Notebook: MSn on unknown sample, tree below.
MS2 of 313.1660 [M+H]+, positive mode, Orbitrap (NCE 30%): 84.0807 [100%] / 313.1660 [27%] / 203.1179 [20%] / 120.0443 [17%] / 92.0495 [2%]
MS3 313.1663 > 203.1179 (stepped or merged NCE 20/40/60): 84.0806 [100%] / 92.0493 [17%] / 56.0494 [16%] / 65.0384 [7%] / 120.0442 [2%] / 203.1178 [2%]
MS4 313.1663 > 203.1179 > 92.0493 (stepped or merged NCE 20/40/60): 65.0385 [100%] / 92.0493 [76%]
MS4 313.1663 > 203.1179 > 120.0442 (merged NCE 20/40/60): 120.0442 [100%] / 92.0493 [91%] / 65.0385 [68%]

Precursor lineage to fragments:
C17H21N4O2+ -(C5H6N2O)-> C12H15N2O+ -(C6H9NO)-> C6H6N+
C17H21N4O2+ -(C5H6N2O)-> C12H15N2O+ -(C5H9N)-> C7H6NO+
{"formula": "C17H20N4O2", "smiles": "O=C(Cc1cccnc1)N1CCCCC1c1nc(C2CC2)no1", "name": "1-[2-(3-CYCLOPROPYL-1,2,4-OXADIAZOL-5-YL)PIPERIDIN-1-YL]-2-(PYRIDIN-3-YL)ETHAN-1-ONE"}
